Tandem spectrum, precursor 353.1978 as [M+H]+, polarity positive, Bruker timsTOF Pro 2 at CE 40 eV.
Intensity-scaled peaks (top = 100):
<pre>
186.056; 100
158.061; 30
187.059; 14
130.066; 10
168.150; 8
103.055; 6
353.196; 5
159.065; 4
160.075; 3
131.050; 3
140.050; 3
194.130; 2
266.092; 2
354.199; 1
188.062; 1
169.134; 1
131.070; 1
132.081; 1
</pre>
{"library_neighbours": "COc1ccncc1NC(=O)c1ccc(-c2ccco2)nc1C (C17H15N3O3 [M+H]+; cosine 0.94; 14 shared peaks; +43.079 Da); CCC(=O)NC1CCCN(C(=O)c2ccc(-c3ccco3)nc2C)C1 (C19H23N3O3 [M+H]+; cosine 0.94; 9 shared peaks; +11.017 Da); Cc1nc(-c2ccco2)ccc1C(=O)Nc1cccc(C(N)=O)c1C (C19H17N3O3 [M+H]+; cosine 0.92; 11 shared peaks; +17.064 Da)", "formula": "C20H24N4O2", "smiles": "Cc1nc(-c2ccco2)ccc1C(=O)Nc1cc(CC(C)(C)C)nn1C", "name": "N-[3-(2,2-dimethylpropyl)-1-methyl-1H-pyrazol-5-yl]-6-(furan-2-yl)-2-methylpyridine-3-carboxamide"}
